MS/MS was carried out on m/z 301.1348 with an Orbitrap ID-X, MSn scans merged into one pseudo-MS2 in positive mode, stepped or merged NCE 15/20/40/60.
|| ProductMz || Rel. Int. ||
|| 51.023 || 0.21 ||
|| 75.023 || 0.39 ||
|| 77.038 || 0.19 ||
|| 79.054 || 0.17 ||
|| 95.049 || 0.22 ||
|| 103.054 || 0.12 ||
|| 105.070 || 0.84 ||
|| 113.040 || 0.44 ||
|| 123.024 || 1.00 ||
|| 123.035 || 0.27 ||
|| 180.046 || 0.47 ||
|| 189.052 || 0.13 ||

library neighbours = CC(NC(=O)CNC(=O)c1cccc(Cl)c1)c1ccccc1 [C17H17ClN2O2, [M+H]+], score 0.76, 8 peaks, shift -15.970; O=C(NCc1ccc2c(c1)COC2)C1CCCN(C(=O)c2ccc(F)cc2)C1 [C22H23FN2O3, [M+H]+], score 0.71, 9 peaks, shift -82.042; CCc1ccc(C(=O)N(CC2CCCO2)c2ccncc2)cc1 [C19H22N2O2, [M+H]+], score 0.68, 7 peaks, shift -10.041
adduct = [M+H]+
candidate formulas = C11H25ClN2O3S (+0.3 ppm), C17H17FN2O2 (+0.4 ppm), C10H25N2O4PS (+0.9 ppm), C9H24N4O3S2 (-4.9 ppm); 18 CHNOPSFCl formulas within 5 ppm
formula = C17H17FN2O2
smiles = CC(NC(=O)CNC(=O)c1cccc(F)c1)c1ccccc1
